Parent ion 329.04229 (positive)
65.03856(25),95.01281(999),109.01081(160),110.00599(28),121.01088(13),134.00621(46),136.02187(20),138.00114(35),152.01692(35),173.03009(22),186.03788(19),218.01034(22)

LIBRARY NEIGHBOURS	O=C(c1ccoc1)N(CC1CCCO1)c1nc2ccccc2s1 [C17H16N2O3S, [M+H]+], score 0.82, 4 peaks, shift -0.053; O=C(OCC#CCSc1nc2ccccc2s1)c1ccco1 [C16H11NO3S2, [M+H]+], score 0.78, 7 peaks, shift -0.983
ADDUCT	[M+H]+
FORMULA	C16H12N2O2S2
FRAGMENTS	152.01692 C7H6NOS+; 138.00114 C6H4NOS+; 134.00621 C7H4NS+; 109.01081 C6H5S+; 95.01281 C5H3O2+
SMILES	O=C(c1ccco1)N1N=C(c2cccs2)CC1c1cccs1
INSTRUMENT	Orbitrap ID-X
COLLISION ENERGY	NCE 60%
